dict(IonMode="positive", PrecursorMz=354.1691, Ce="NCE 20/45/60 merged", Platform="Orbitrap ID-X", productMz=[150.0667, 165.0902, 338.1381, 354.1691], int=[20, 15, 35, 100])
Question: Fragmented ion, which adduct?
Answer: [M+H-H2O]+
Question: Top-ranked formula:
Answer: C21H25NO5
Question: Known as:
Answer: Corynoxidine
Question: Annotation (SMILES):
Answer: COc1cc2c(cc1OC)C1Cc3ccc(OC)c(OC)c3C[N+]1([O-])CC2
